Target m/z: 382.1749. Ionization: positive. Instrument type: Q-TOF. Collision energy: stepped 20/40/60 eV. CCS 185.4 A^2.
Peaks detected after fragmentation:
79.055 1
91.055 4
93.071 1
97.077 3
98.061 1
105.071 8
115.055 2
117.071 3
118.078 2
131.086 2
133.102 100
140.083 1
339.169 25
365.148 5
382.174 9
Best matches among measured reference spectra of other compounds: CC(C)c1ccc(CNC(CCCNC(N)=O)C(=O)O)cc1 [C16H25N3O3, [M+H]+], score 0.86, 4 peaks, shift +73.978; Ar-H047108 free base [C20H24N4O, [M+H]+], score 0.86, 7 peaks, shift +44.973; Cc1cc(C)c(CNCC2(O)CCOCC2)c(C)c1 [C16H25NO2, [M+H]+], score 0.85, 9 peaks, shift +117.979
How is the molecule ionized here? [M+H]+
Which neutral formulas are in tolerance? C13H24F5N3O4 (-2.8 ppm), C19H22F3N3O2 (+3.2 ppm), C11H24FN9O3S (-8.0 ppm); 80 CHNOPSFCl formulas within 10 ppm
Neutral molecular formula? C19H22F3N3O2
What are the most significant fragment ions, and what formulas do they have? 365.148 C19H20F3N2O2+; 339.169 C18H22F3N2O+
Which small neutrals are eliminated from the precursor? H3N (ammonia) to 365.148; CHNO (isocyanic acid) to 339.169
Output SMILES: Cc1cc(C)c(CC(C(=O)Nc2cc(C(N)=O)n(C)c2)C(F)(F)F)c(C)c1
